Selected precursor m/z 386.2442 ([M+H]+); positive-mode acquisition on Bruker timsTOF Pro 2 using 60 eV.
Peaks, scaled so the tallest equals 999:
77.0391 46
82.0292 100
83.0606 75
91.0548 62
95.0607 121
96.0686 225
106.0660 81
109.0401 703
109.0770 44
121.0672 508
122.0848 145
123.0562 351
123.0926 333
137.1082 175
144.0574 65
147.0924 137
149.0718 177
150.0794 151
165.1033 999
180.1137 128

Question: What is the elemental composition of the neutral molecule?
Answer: C22H31N3O3
Question: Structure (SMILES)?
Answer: COc1ccc(C2(CNC(=O)c3cn(C)nc3C(C)(C)C)CCOCC2)cc1
